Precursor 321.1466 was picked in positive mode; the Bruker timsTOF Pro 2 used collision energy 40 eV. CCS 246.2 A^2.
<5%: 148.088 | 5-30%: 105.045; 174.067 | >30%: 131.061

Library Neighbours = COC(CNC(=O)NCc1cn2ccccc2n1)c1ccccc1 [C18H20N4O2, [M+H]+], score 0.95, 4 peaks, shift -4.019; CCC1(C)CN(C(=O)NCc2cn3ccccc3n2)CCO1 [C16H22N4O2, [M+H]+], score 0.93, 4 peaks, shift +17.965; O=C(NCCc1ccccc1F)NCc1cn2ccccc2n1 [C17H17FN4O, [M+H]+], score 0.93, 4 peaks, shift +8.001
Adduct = [M+H]+
Formula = C17H16N6O
Fragments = 174.067 C9H8N3O+; 131.061 C8H7N2+
Smiles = O=C(NCc1cn2ccccc2n1)NCc1cn2ccccc2n1
